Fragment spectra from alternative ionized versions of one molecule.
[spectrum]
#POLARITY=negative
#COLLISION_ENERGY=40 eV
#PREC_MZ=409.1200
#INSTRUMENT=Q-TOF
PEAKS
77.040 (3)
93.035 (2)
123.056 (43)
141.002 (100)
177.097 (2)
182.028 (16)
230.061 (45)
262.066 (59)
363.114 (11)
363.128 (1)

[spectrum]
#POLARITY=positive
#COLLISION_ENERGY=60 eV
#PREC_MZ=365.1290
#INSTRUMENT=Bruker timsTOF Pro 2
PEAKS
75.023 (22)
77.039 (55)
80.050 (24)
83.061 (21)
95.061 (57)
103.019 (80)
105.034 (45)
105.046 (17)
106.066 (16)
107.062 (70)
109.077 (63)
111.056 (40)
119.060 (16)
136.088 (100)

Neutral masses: 364.1218 from 409.1200 as [M+HCOO]-; 364.1217 from 365.1290 as [M+H]+.
State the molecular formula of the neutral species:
C16H20N4O4S
Fragmentation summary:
from the [M+H]+ precursor, 136.088 C7H10N3+, 109.077 C6H9N2+, 107.062 C6H7N2+, 103.019 C7H3O+, 95.061 C5H7N2+
Predicted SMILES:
CNC(=O)c1ccc(S(=O)(=O)N2CCOC(c3cnn(C)c3)C2)cc1
Best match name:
N-methyl-4-{[2-(1-methyl-1H-pyrazol-4-yl)morpholin-4-yl]sulfonyl}benzamide
